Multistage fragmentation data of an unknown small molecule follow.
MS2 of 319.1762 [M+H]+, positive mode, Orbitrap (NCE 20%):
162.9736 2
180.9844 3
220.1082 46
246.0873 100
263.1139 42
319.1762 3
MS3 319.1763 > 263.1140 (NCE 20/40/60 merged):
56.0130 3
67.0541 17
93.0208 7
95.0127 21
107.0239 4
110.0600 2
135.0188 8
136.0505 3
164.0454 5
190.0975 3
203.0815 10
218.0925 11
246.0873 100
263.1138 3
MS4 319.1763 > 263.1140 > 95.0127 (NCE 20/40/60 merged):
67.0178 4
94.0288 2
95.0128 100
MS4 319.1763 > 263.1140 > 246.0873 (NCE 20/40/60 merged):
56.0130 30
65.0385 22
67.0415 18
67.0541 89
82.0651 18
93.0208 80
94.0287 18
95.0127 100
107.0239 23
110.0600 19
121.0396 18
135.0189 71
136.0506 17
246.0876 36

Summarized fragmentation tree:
C16H23N4O3+ -(C4H8)-> C12H15N4O3+ -(H3N)-> C12H12N3O3+
formula	C16H22N4O3
smiles	CC(C)(C)NC(=O)N1CCC(c2nnc(-c3ccco3)o2)CC1
